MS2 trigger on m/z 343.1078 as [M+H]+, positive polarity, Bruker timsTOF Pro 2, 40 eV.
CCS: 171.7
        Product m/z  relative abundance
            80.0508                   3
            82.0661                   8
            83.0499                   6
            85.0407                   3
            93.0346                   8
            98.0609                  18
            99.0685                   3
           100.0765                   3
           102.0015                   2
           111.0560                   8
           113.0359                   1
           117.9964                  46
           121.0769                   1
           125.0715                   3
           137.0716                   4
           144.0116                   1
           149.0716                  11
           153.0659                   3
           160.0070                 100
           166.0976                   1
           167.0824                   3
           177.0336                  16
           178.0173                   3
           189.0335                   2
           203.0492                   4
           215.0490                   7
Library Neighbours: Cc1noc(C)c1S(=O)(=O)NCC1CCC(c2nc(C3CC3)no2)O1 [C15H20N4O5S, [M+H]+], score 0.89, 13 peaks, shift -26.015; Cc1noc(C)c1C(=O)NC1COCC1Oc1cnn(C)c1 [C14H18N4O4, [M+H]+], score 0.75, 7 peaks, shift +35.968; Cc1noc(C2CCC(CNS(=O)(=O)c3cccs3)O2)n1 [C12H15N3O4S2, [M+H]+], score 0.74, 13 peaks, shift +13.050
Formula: C13H18N4O5S
Fragments: 215.0490 C8H11N2O3S+, 160.0070 C5H6NO3S+, 149.0716 C8H9N2O+, 117.9964 C3H4NO2S+, 111.0560 C5H7N2O+, 98.0609 C5H8NO+, 83.0499 C5H7O+, 82.0661 C5H8N+
Groups: sulfonamide
Name: 3,5-dimethyl-N-{[(2R,5S)-5-(3-methyl-1,2,4-oxadiazol-5-yl)oxolan-2-yl]methyl}-1,2-oxazole-4-sulfonamide
Smiles: Cc1noc(C2CCC(CNS(=O)(=O)c3c(C)noc3C)O2)n1
